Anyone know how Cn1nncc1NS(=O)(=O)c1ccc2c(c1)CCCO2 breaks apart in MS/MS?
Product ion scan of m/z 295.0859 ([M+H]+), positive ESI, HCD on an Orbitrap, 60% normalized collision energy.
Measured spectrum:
43.0290:10%
55.0289:36%
56.0367:14%
70.0397:5% = C2H4N3+
79.0539:5% = C6H7+
97.0506:57% = C3H5N4+
98.0584:100% = C3H6N4+
105.0696:12% = C8H9+
149.0594:6%
161.0125:4% = C3H5N4O2S+
161.0707:5%
181.0318:8% = C9H9O2S+
